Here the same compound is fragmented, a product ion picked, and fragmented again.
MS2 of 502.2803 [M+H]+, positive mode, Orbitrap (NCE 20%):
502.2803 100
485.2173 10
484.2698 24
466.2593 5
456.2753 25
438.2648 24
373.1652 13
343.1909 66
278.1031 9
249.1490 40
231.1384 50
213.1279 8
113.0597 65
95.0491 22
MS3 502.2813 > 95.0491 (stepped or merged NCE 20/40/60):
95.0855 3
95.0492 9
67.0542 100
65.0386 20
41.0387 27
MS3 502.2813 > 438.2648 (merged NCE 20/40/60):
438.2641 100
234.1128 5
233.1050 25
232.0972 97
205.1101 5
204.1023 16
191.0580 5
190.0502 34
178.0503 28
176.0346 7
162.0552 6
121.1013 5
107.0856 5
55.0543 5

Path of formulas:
C28H40NO7+ -(C22H33NO6)-> C6H7O+
C28H40NO7+ -(CH4O3)-> C27H36NO4+
{"formula": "C28H39NO7", "smiles": "CC(C)C(C(=O)O)N1Cc2c(cc(O)c3c2OC2(C3)C(C)CCC3C(C)(C)C(O)C(O)CC32C)C1=O"}
